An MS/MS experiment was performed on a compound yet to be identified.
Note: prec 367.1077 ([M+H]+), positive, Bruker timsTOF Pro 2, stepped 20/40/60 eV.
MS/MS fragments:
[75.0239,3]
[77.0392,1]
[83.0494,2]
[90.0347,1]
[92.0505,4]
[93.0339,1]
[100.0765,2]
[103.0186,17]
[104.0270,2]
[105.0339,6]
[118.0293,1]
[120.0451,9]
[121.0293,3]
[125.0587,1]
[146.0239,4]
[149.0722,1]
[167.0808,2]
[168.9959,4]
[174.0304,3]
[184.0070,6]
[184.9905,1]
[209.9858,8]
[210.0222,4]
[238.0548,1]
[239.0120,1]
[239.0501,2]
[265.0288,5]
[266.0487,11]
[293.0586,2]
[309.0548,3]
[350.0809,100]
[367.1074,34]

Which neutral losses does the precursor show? H3N (ammonia) to 350.0809. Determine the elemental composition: C15H18N4O5S. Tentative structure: Cc1noc(C2CCC(CNS(=O)(=O)c3cccc(C(N)=O)c3)O2)n1.
